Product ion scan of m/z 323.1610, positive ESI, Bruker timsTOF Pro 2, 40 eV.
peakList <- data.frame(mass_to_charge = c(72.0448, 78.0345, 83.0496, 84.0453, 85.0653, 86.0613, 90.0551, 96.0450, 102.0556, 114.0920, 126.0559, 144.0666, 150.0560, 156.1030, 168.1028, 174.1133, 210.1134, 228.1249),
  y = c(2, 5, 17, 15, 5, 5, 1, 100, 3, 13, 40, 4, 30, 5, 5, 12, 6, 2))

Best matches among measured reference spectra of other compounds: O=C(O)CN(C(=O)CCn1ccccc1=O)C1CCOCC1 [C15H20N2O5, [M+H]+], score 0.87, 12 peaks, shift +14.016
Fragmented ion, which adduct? [M+H]+
Chemical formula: C16H22N2O5
Major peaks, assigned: 150.0560 C8H8NO2+; 126.0559 C6H8NO2+; 96.0450 C5H6NO+
Elucidated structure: O=C(O)CCN(C(=O)CCn1ccccc1=O)C1CCOCC1
